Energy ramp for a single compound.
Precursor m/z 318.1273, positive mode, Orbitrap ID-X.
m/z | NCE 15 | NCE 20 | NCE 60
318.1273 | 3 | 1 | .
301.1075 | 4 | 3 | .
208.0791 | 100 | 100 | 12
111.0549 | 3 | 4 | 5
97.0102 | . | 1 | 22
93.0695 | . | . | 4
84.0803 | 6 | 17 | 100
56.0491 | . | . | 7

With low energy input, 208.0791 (C11H14NOS+) is the prominent product ion; with high energy input, 84.0803 (C5H10N+) is.
adduct: [M+H]+
fragments: 208.0791 C11H14NOS+, 97.0102 C5H5S+, 84.0803 C5H10N+
formula: C16H19N3O2S
smiles: Cc1nccc(OC2CCCN(C(=O)Cc3ccsc3)C2)n1
